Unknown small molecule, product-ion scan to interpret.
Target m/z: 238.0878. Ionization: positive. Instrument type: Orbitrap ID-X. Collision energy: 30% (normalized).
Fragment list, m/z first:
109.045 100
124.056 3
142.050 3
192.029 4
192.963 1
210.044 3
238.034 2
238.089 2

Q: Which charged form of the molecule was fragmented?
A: [M+H]+
Q: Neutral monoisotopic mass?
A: 237.0801
Q: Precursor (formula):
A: C12H13FNO3+
Q: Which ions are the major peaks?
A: 142.050 C6H8NO3+; 109.045 C7H6F+
Q: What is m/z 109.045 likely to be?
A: C7H6F+
Q: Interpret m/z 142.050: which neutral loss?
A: C6H5F
Q: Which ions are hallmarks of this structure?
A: 109.045 = fluorobenzyl
Q: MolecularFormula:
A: C12H12FNO3
Q: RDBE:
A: 7
Q: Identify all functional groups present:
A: carboxylic acid, lactam, benzene ring, aryl fluoride
Q: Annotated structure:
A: O=C(O)C1CC(=O)N(Cc2cccc(F)c2)C1
